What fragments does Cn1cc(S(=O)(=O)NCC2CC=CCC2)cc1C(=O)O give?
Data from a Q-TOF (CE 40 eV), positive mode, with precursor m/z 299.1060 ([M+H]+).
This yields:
(93.0706,2) (95.0869,6) (124.0400,14) (140.0349,100) (188.0024,20)
CCS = 194.4
